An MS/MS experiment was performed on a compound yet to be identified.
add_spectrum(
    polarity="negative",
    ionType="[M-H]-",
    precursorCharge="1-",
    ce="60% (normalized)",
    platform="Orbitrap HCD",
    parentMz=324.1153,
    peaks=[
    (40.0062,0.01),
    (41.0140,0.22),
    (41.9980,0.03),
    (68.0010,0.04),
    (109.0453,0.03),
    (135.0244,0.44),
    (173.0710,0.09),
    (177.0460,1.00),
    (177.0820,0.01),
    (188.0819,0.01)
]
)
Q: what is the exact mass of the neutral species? 325.1227
The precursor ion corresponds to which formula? C18H15FN3O2-
Assigned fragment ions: 68.0010 C2N2O-; 41.9980 CNO-; 41.0140 CHN2-
Give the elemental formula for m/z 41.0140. CHN2-
Single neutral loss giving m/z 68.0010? C16H15FNO
Which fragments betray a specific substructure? 41.9980 = cyanate
Formula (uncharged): C18H16FN3O2
Count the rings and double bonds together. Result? 12
Substructures: amide, benzene ring, aryl fluoride
Inferred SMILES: c1cc(CC(=O)Nc2nnc(-c3cc(C)ccc3C)o2)ccc1F
